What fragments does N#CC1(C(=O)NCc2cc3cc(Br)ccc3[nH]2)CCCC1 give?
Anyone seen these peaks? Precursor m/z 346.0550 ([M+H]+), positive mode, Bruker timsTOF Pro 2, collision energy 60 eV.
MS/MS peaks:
mz	I	Annotation
78.0472	27	C6H6+
102.0468	188
103.0424	43	C7H5N+
128.0502	130	C9H6N+
129.0580	999	C9H7N+
207.9764	907	C9H7BrN+
Ion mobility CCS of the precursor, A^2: 179.0
